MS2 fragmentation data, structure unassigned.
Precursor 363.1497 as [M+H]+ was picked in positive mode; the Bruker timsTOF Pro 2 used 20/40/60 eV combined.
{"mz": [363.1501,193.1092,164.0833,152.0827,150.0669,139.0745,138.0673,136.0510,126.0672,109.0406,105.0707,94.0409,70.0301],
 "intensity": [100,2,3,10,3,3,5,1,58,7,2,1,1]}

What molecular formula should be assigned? C17H22N4O3S. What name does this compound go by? 2-[4-(2,5-dimethylbenzenesulfonyl)piperazin-1-yl]-4-methoxypyrimidine. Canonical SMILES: COc1ccnc(N2CCN(S(=O)(=O)c3cc(C)ccc3C)CC2)n1.
